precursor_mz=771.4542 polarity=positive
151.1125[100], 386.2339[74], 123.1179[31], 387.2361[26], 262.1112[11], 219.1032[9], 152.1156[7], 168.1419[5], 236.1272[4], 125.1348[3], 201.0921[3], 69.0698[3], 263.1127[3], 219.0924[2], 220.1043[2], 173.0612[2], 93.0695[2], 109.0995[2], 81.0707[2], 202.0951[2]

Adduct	[2M+H]+
Formula	C23H31NO4
Fragments	386.2339 C23H32NO4+, 262.1112 C14H16NO4+, 219.1032 C13H15O3+, 151.1125 C10H15O+, 123.1179 C9H15+
Diagnostic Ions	69.0698 = prenyl cation
Smiles	CC(C)=CC1C(C(=O)NCC2(c3ccc4c(c3)OCO4)CCOCC2)C1(C)C
Instrument	Bruker timsTOF Pro 2
Collision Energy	40 eV
